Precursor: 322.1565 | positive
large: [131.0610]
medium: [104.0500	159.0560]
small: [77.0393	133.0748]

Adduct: [M+H]+
Candidate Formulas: C18H24ClNO2 (-1.0 ppm), C11H24ClN7S (-3.2 ppm), C19H19N3O2 (+4.7 ppm), C14H19F4N3O (+8.7 ppm); 32 CHNOPSFCl formulas within 10 ppm
Formula: C19H19N3O2
Precursor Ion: C19H20N3O2+
Rdbe: 12
Smiles: CC1COc2ccccc2CN1C(=O)Cc1c[nH]c2ncccc12
Name: 1-(3-methyl-2,3,4,5-tetrahydro-1,4-benzoxazepin-4-yl)-2-{1H-pyrrolo[2,3-b]pyridin-3-yl}ethan-1-one
Instrument: Bruker timsTOF Pro 2
Collision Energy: 60 eV
